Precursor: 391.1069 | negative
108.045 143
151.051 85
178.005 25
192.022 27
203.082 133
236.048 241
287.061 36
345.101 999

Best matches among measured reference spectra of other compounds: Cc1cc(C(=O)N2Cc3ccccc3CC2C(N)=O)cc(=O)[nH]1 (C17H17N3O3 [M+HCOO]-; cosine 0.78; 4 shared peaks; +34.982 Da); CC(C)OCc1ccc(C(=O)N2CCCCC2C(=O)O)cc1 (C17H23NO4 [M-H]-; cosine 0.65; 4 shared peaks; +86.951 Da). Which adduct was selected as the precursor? [M+HCOO]-. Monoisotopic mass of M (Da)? 346.1084. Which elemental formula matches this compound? C18H19ClN2O3. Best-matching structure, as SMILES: Cn1cc(C(=O)NC2(c3ccc(Cl)cc3)CCOCC2)ccc1=O. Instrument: Bruker timsTOF Pro 2. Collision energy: 40 eV. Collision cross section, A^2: 261.1.
